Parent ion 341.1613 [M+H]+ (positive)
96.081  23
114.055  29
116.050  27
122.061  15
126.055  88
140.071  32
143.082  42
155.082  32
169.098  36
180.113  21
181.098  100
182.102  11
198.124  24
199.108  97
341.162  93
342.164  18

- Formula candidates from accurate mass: C18H20N4O3 (+1.4 ppm), C16H22F2N4S (+2.1 ppm), C10H24N6O5S (+3.3 ppm), C10H21FN6O6 (+9.9 ppm); 52 CHNOPSFCl formulas within 10 ppm
- Identify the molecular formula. C18H20N4O3
- Which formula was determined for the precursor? C18H21N4O3+
- Which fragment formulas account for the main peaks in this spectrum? 181.098 C9H13N2O2+; 169.098 C8H13N2O2+; 143.082 C6H11N2O2+; 140.071 C7H10NO2+; 126.055 C6H8NO2+
- Enter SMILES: CNC(=O)C1CC(=O)N(C2CN(C(=O)Cc3cccc(C#N)c3)C2)C1
- Exam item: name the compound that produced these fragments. 1-{1-[2-(3-cyanophenyl)acetyl]azetidin-3-yl}-N-methyl-5-oxopyrrolidine-3-carboxamide
- Instrument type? Bruker timsTOF Pro 2
- Energy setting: 20/40/60 eV combined
- CCS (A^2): 180.9
